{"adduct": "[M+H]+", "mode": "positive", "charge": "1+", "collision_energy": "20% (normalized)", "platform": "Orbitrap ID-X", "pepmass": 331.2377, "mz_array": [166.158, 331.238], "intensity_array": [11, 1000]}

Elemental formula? C20H30N2O2
Deduced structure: Cc1cccc(OCC(=O)NCC2CCN(C3CCCC3)CC2)c1
